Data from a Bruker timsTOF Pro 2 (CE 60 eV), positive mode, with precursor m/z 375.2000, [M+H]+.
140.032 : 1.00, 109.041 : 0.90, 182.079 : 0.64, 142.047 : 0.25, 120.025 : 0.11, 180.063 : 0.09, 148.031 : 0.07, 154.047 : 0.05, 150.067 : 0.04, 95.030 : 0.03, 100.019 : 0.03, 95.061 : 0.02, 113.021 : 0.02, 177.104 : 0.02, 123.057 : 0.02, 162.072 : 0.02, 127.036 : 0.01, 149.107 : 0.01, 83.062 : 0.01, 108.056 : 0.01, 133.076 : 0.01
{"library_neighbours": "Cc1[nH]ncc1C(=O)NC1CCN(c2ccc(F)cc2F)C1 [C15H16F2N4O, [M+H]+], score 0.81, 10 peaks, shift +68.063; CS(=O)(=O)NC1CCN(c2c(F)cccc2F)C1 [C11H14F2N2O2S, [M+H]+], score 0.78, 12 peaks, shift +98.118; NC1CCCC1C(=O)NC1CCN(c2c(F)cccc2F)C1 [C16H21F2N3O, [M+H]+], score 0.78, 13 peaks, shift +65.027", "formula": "C20H24F2N4O", "smiles": "Cc1cc(C(=O)NC2CCN(c3c(F)cccc3F)C2)nn1C(C)C1CC1", "name": "1-(1-cyclopropylethyl)-N-[1-(2,6-difluorophenyl)pyrrolidin-3-yl]-5-methyl-1H-pyrazole-3-carboxamide"}
